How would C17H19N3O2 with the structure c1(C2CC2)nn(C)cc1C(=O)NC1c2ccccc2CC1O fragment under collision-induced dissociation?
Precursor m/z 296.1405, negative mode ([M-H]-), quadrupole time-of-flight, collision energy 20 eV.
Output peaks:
```text
146.060 <3> (C9H8NO-)
164.082 <11> (C8H10N3O-)
268.146 <100> (C16H18N3O-)
278.129 <25> (C17H16N3O-)
296.143 <88> (C17H18N3O2-)
```
